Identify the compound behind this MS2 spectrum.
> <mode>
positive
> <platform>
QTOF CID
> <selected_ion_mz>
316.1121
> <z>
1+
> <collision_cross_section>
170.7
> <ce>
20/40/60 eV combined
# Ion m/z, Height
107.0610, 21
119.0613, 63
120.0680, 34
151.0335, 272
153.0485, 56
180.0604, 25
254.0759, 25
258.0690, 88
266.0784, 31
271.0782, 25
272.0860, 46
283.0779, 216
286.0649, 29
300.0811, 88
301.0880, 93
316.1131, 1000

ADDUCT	[M+H]+
NEUTRAL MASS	315.1041
PRECURSOR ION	C16H18N3O2S+
NEUTRAL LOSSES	CH3 (a methyl radical) to 301.0880
FORMULA	C16H17N3O2S
SMILES	COc1cccc(-c2nc(-c3cn(C)nc3C)cs2)c1OC
